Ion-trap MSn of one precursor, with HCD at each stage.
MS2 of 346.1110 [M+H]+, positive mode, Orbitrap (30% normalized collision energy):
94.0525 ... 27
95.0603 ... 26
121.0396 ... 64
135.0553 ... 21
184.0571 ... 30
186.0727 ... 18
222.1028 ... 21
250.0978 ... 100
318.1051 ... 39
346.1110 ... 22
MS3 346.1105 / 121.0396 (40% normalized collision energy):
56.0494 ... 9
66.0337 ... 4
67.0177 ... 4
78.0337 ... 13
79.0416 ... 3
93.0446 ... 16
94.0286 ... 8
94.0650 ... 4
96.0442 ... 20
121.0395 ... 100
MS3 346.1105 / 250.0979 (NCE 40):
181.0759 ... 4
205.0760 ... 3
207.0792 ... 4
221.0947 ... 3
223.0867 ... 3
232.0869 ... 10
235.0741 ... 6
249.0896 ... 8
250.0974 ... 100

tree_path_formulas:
C16H14F2N5O2+, minus C10H9F2N3O gives C6H5N2O+
So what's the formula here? C16H13F2N5O2
Top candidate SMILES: Cc1c(C(=O)Nc2cccnc2)nnn1-c1ccc(OC(F)F)cc1
